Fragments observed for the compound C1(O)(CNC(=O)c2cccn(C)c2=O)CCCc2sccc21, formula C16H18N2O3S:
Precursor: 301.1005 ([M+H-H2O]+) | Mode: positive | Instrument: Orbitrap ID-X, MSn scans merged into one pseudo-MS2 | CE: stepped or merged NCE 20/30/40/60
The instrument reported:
[53.0385]=0.26 C4H5+
[96.0443]=0.17 C5H6NO+
[108.0443]=0.19 C6H6NO+
[136.0392]=1.00 C7H6NO2+
[149.0419]=0.18 C9H9S+
[153.0658]=0.74 C7H9N2O2+
[301.1006]=0.31 C16H17N2O2S+
